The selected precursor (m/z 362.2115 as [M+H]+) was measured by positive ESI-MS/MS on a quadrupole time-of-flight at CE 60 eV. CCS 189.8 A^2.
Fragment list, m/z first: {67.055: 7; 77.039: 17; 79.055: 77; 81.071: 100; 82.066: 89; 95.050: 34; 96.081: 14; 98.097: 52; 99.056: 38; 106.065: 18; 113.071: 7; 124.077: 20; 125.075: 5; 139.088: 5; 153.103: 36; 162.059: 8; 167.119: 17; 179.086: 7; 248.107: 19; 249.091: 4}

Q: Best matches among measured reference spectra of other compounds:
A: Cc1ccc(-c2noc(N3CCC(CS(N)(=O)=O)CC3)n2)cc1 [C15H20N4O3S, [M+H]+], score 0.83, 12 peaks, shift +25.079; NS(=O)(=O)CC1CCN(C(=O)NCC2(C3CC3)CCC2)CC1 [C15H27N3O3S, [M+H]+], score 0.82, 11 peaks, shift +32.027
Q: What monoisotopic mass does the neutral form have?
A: 361.2035
Q: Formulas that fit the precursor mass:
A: C16H29ClFN5O (-0.7 ppm), C16H31N3O4S (+1.9 ppm), C13H27N7O5 (-8.7 ppm); 36 CHNOPSFCl formulas within 10 ppm
Q: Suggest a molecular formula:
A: C16H31N3O4S
Q: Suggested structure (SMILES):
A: NS(=O)(=O)CC1CCN(C(=O)NCCOC2CCCCCC2)CC1
